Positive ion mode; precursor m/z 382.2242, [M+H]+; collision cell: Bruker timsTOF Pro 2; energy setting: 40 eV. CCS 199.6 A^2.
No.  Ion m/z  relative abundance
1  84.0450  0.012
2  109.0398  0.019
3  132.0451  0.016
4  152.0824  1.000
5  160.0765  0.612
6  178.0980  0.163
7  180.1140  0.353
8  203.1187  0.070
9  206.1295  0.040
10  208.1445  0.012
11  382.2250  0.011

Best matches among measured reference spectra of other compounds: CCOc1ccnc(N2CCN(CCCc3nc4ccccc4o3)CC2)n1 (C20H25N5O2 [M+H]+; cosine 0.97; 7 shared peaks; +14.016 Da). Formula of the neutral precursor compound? C21H27N5O2. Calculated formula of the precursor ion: C21H28N5O2+. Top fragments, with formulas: 206.1295 C11H16N3O+; 203.1187 C12H15N2O+; 180.1140 C9H14N3O+; 178.0980 C9H12N3O+; 160.0765 C10H10NO+; 152.0824 C7H10N3O+. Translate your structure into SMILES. CCOc1cc(C)nc(N2CCN(CCCc3nc4ccccc4o3)CC2)n1.
